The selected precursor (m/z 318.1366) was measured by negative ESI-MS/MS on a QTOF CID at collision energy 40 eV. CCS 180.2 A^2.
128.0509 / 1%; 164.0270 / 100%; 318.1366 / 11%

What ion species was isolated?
[M-H]-
Formula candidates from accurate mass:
C7H20ClF2N9O (-2.7 ppm), C17H22ClN3O (-4.0 ppm), C9H20F3N5O4 (-9.0 ppm), C7H23ClFN9S (-9.7 ppm); 34 CHNOPSFCl formulas within 10 ppm
Which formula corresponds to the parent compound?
C17H22ClN3O
Formula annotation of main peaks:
164.0270 C9H7ClN-
Identify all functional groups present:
amide, secondary amine, benzene ring, indole, piperidine, aryl chloride
Structure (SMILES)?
Cc1[nH]c2ccc(Cl)cc2c1C(=O)NCC1(C)CCCNC1
